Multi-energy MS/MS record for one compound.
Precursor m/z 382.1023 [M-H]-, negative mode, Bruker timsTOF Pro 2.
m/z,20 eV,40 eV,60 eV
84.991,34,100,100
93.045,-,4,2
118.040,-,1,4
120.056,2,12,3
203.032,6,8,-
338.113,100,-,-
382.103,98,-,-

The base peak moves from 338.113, C16H15F3N3O2-, at the lowest energy to 84.991, CF3O-, at the highest.
{"formula": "C17H16F3N3O4", "smiles": "O=C(O)c1cnc(CN2CCOC(c3cccc(OC(F)(F)F)c3)C2)cn1"}
